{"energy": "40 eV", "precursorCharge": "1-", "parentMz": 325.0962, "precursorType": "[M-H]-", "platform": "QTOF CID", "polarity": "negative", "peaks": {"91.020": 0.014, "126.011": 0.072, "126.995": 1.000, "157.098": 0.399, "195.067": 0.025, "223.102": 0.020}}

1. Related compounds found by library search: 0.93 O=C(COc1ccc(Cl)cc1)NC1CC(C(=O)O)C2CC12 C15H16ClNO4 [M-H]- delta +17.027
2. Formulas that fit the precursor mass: C15H19ClN2O4 (+0.4 ppm), C13H15F5N2O2 (-5.8 ppm), C21H14N2O2 (-6.3 ppm); 62 CHNOPSFCl formulas within 10 ppm
3. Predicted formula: C15H19ClN2O4
4. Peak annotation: 157.098 C7H13N2O2-, 126.995 C6H4ClO-
5. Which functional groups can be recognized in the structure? carboxylic acid, amide, tertiary amine, benzene ring, piperazine, aryl chloride
6. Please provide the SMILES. CC(C(=O)O)N1CCN(C(=O)COc2ccc(Cl)cc2)CC1
